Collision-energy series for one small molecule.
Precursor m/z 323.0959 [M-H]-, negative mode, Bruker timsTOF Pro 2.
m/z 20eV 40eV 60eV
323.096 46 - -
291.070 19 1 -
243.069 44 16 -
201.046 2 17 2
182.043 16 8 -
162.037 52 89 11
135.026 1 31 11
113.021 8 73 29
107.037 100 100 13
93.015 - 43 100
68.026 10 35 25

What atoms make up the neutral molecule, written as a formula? C14H14F2N4O3
Best-matching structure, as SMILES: c1(F)ccc(F)cc1C(C)(NC(=O)Cn1cncn1)C(=O)OC
Compound: methyl 2-(2,5-difluorophenyl)-2-[2-(1H-1,2,4-triazol-1-yl)acetamido]propanoate
